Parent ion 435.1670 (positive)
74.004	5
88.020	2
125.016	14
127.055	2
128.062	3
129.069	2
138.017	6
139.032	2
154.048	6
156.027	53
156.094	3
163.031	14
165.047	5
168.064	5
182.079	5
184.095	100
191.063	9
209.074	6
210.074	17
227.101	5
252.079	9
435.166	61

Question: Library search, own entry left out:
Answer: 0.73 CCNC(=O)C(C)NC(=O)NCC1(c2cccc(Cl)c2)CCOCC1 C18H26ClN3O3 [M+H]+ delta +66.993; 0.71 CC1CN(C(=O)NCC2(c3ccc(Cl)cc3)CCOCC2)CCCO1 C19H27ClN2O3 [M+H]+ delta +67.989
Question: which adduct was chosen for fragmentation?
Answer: [M+H]+
Question: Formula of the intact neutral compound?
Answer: C20H26ClF3N2O3
Question: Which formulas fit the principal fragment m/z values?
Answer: 210.074 C8H11F3NO2+; 191.063 C7H9F2N2O2+; 184.095 C7H13F3NO+; 163.031 C5H5F2N2O2+; 156.027 C4H5F3NO2+
Question: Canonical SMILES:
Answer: CC1(C)CN(C(=O)NCC2(c3cccc(Cl)c3)CCOCC2)CC(C(F)(F)F)O1
Question: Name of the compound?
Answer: N-{[4-(3-chlorophenyl)oxan-4-yl]methyl}-2,2-dimethyl-6-(trifluoromethyl)morpholine-4-carboxamide
Question: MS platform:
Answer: Bruker timsTOF Pro 2
Question: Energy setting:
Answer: stepped 20/40/60 eV
Question: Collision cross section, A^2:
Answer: 197.6
